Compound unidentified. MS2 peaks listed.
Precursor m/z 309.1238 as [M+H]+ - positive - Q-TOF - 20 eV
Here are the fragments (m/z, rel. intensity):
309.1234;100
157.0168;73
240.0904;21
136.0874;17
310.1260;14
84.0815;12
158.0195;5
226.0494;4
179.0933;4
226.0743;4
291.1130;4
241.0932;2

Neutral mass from [M+H]+: 309.1238 - 1.0073 = 308.1165 Da.
The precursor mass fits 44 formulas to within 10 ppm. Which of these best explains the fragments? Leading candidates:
C18H16N2O3 +1.4 ppm, 87%
C10H20N4O5S +3.5 ppm, 87%
C13H17ClN6O +4.2 ppm, 87%
C11H13FN8O2 +6.4 ppm, 89%
Fragment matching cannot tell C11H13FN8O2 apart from C13H17ClN6O; the correct formula is C13H17ClN6O (+4.2 ppm, RDBE 8).
Fragment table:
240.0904 C11H15ClN3O+, loss of C2H3N3
179.0933 C8H11N4O+, loss of C5H7ClN2
157.0168 C6H6ClN2O+, loss of C7H12N4
136.0874 C7H10N3+, loss of C6H8ClN3O
84.0815 C5H10N+, loss of C8H8ClN5O; tetrahydropyridinium (piperidine type)
Observed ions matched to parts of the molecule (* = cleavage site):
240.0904 *C1CCCCN1C(=O)c1nn(C)c(C)c1Cl
179.0933 *C(=O)N1CCCCC1c1nc[nH]n1
157.0168 *C(=O)c1nn(C)c(C)c1Cl
136.0874 *CCCCC(*)c1nc[nH]n1
Matched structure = 1-(4-chloro-1,5-dimethyl-1H-pyrazole-3-carbonyl)-2-(1H-1,2,4-triazol-3-yl)piperidine, C13H17ClN6O, c1(Cl)c(C(=O)N2CCCCC2c2nc[nH]n2)nn(C)c1C
